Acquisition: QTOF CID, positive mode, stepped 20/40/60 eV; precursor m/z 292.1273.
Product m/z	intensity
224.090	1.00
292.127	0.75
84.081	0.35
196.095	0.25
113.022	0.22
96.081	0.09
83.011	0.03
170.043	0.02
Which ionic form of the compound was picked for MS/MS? [M+H]+
What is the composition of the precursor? C12H17F3N3O2+
Determine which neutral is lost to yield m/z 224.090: C3H4N2
Write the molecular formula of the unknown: C12H16F3N3O2
Hydrogen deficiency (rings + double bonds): 5
Annotated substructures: amide, piperidine, pyrazole, trifluoromethyl
Deduced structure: O=C(COCC(F)(F)F)N1CCCC(n2cccn2)C1
